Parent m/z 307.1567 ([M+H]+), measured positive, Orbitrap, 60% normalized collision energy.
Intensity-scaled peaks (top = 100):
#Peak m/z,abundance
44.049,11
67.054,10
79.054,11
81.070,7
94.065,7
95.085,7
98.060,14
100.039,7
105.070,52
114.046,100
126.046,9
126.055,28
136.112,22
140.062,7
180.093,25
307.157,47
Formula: C15H19FN4O2
Smiles: CN1CC2(CC3CCC(C2)N3c2ncncc2F)OCC1=O
